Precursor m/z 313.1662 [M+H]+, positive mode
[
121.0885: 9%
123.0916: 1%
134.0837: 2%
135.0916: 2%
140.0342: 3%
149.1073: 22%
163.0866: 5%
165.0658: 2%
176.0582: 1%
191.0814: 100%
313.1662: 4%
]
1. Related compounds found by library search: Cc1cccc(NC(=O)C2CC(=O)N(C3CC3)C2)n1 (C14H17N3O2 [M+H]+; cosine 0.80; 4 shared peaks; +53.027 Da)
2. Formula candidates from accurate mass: C17H20N4O2 (+1.0 ppm), C13H25FO7 (+1.6 ppm), C12H23F3N4S (-2.0 ppm), C11H26Cl2N6 (-2.2 ppm), C9H24N6O4S (+3.0 ppm); 15 CHNOPSFCl formulas within 5 ppm
3. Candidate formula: C17H20N4O2
4. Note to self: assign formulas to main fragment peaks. 191.0814 C10H11N2O2+, 163.0866 C9H11N2O+, 149.1073 C9H13N2+
5. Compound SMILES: CCc1cc(N2CCN(c3ccc(C(=O)O)cn3)CC2)ccn1
6. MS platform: Orbitrap ID-X
7. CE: NCE 45%
